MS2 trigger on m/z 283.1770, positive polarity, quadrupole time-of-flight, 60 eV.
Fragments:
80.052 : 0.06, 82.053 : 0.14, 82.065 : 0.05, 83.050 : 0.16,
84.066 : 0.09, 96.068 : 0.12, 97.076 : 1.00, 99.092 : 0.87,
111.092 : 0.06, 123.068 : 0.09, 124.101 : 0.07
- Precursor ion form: [M+H]+
- Which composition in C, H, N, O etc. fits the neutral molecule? C13H22N4O3
- Degrees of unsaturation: 5
- Name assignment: 3-hydroxy-3-methyl-1-[4-methyl-3-(3-methyl-1,2,4-oxadiazol-5-yl)piperazin-1-yl]butan-1-one
- What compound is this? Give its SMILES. Cc1noc(C2CN(C(=O)CC(C)(C)O)CCN2C)n1
